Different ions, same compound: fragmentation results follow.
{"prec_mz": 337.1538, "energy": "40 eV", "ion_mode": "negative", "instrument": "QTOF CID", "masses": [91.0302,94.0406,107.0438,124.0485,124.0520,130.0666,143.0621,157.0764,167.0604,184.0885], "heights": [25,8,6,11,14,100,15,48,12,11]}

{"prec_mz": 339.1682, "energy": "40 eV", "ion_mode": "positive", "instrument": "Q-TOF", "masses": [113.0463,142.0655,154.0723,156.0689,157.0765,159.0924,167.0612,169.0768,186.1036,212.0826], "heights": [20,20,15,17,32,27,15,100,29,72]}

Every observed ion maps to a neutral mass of 338.1611 from 337.1538 as [M-H]-, 338.1609 from 339.1682 as [M+H]+.
{"formula": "C16H18N8O", "fragments": "from the [M-H]- precursor, 167.0604 C11H7N2-; 157.0764 C10H9N2-; 143.0621 C9H7N2-; 124.0485 C3H4N6-; 91.0302 C5H3N2-", "smiles": "CC(NC(=O)N1Cc2cnn(-c3ccccc3)c2C1)c1nnnn1C"}
